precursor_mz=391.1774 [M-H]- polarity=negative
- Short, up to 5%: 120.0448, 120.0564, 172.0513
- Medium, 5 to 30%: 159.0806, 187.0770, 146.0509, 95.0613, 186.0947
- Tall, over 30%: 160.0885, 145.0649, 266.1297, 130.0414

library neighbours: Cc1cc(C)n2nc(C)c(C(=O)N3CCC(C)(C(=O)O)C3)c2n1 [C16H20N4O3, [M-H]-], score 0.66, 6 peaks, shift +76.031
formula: C22H24N4O3
fragments: 160.0885 C9H10N3-, 159.0806 C11H11O-, 145.0649 C10H9O-
smiles: Cc1cc(C)n2nc(C)c(C(=O)N3CCC(C(=O)O)(c4ccccc4)CC3)c2n1
instrument: Bruker timsTOF Pro 2
collision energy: 60 eV
ccs: 216.8
